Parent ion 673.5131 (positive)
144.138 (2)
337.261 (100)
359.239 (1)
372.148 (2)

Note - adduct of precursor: [2M+H]+
Formula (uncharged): C18H32N4O2
Output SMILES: CCc1c(NC(=O)N(C)CC2CCCCC2O)cnn1CC(C)C
Instrument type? Bruker timsTOF Pro 2
Collision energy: 20 eV
CCS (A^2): 274.0
